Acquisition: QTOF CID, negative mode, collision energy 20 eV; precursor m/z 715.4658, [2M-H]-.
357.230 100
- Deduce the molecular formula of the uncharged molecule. C20H30N4O2
- Determine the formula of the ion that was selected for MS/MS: C40H59N8O4-
